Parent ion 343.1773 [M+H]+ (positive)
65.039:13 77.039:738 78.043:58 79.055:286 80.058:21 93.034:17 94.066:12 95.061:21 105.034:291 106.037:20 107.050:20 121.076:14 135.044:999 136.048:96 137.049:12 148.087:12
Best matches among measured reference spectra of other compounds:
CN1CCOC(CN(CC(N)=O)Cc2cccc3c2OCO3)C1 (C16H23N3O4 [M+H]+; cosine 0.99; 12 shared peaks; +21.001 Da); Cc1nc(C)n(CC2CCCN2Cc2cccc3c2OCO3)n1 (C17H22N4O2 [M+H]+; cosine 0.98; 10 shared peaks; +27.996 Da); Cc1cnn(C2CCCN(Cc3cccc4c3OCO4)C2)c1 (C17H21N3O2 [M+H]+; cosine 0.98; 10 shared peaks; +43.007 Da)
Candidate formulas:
C18H22N4O3 (+2.4 ppm), C16H24F2N4S (+3.1 ppm), C18H22F4N2 (-5.5 ppm), C13H22F4N4O2 (+6.2 ppm), C16H32Cl2O3 (-8.3 ppm); 46 CHNOPSFCl formulas within 10 ppm
MolecularFormula:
C18H22N4O3
What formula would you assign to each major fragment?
135.044 C8H7O2+, 105.034 C7H5O+, 79.055 C6H7+, 77.039 C6H5+
Single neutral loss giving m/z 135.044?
C10H16N4O
Which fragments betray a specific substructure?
77.039 = phenyl
In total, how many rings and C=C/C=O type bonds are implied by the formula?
10
SMILES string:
CNC(=O)C1CN(Cc2cccc3c2OCO3)CC1c1cnn(C)c1
Compound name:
(3R,4S)-1-[(1,3-dioxaindan-4-yl)methyl]-N-methyl-4-(1-methyl-1H-pyrazol-4-yl)pyrrolidine-3-carboxamide
Which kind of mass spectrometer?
Bruker timsTOF Pro 2
CE:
60 eV
CCS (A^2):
182.2
